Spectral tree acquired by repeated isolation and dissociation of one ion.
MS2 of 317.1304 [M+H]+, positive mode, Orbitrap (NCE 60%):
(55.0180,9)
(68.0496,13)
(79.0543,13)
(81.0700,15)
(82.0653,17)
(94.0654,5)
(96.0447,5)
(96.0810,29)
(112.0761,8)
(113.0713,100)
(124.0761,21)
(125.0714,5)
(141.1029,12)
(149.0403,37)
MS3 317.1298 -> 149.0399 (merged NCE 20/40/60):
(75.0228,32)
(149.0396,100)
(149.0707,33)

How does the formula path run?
C17H18FN2O3+ -(C8H12N2O2)-> C9H6FO+
- So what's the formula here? C17H17FN2O3
- SMILES: O=C1CC2(CCN(C(=O)Cc3coc4cc(F)ccc34)C2)CN1
